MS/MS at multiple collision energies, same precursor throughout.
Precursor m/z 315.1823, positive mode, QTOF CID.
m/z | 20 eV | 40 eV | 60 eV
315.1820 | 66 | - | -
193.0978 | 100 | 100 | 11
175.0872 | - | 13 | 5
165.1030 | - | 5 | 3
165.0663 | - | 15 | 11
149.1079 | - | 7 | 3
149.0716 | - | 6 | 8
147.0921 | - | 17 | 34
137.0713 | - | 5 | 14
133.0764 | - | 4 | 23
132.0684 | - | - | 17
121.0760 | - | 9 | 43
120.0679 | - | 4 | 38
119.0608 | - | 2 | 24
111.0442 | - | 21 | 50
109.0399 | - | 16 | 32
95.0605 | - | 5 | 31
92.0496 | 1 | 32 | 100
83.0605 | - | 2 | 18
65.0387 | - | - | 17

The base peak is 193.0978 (C10H13N2O2+) when the collision energy is low and 92.0496 (C6H6N+) when it is high.
Q: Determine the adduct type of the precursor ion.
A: [M+H]+
Q: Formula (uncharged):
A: C17H22N4O2
Q: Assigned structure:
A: CN(Cc1cccnc1)C(=O)C1CCCOC1c1nccn1C
Q: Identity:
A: (2R,3R)-N-methyl-2-(1-methyl-1H-imidazol-2-yl)-N-[(pyridin-3-yl)methyl]oxane-3-carboxamide
